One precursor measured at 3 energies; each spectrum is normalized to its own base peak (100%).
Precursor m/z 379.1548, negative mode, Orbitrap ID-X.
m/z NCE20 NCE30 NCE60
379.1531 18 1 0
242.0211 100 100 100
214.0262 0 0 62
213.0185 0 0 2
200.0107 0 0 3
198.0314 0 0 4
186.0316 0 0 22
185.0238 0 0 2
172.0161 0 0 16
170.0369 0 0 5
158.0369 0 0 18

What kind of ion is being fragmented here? [M-H]-
What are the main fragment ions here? 242.0211 C13H6O5-; 214.0262 C12H6O4-
Give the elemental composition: C23H24O5
Name: 7-[(2E)-3,7-dimethylocta-2,6-dienoxy]-1,3-dihydroxyxanthen-9-one
Compound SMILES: CC(C)=CCCC(C)=CCOc1ccc2oc3cc(O)cc(O)c3c(=O)c2c1
